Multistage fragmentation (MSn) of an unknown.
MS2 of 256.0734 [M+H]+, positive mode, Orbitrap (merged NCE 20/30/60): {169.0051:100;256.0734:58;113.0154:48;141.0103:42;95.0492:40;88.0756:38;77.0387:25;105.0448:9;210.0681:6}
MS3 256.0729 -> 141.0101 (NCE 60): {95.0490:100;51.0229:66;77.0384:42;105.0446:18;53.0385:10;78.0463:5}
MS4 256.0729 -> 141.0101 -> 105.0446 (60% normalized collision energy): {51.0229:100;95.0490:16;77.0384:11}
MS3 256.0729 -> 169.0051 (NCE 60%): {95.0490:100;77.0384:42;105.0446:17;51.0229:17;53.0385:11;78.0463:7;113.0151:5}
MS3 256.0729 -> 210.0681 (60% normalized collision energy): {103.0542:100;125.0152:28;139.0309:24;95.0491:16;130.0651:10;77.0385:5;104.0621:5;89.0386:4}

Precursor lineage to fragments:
C12H15ClNO3+ -(C5H9NO2)-> C7H6ClO+
C12H15ClNO3+ -(C4H9NO)-> C8H6ClO2+
C12H15ClNO3+ -(CH2O2)-> C11H13ClNO+
{"formula": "C12H14ClNO3", "smiles": "C1CN(C(C(=O)O)c2ccc(Cl)cc2)CCO1", "name": "(4-Chloro-phenyl)-morpholin-4-yl-acetic acid"}
